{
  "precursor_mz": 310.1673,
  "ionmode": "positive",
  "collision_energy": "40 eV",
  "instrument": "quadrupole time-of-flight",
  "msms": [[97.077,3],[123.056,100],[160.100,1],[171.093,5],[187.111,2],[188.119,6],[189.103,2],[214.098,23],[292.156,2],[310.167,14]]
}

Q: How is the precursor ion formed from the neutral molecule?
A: [M+H]+
Q: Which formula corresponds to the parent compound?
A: C17H19N5O
Q: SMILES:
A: O=C(Nc1cccc(-c2nc(C)c(C)[nH]2)c1)c1cn(C)nc1C
